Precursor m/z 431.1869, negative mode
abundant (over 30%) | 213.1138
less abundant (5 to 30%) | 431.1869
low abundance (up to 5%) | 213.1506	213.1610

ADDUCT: [M-H]-
CANDIDATE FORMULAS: C20H28N6O3S (-0.4 ppm), C16H31ClF2N4O5 (-2.1 ppm), C13H34ClN8O2PS (-2.3 ppm); 79 CHNOPSFCl formulas within 5 ppm
FORMULA: C20H28N6O3S
PRECURSOR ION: C20H27N6O3S-
SMILES: CCS(=O)(=O)N1CCC(NC(=O)N2CCCC2c2nc(-c3ccccc3)n[nH]2)CC1
INSTRUMENT: Orbitrap ID-X
COLLISION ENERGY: NCE 20%
